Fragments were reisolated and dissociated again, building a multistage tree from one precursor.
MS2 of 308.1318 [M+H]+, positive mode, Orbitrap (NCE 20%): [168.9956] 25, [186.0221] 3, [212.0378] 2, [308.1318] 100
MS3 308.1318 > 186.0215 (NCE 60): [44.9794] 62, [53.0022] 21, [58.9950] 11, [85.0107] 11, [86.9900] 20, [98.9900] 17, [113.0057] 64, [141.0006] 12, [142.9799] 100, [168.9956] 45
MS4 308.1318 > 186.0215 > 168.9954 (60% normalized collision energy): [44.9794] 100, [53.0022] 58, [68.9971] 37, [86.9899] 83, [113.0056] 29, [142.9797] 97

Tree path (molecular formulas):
C16H22NO3S+ -(C9H14)-> C7H8NO3S+ -(H3N)-> C7H5O3S+
FORMULA: C16H21NO3S
SMILES: CC1CC2CCCCC2N1C(=O)c1scc2c1OCCO2
